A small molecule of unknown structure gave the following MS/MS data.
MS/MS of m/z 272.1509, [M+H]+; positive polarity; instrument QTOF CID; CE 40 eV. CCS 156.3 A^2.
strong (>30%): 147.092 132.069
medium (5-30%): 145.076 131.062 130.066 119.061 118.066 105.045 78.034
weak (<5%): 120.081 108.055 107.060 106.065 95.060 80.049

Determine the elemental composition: C14H17N5O
In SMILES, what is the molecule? CC(=O)Nc1ccn(C2CCN(c3ccccn3)C2)n1
Molecule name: N-{1-[1-(pyridin-2-yl)pyrrolidin-3-yl]-1H-pyrazol-3-yl}acetamide
